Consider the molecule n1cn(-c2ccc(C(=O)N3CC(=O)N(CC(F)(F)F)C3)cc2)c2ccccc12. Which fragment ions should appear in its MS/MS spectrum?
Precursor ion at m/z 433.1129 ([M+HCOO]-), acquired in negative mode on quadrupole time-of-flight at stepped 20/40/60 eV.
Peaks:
m/z = 117.045 193.077 207.093 235.088 244.087 260.082 262.098 318.086 387.108
Intensity = 9 9 8 6 18 32 100 34 8
Ion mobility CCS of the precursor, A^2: 209.7
